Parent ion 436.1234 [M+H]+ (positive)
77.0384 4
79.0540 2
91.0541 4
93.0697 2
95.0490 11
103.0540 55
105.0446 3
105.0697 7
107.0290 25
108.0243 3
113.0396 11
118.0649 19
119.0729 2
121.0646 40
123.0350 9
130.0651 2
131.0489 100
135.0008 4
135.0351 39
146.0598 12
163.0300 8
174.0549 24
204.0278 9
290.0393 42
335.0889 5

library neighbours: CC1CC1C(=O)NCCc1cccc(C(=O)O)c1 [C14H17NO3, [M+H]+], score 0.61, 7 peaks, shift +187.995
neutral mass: 435.1165
formula: C22H18FN5O2S
smiles: c1ccc(F)cc1-n1nc(C(=O)NCCc2cccc(C(N)=O)c2)nc1-c1cccs1
instrument: Orbitrap ID-X
collision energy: NCE 60%
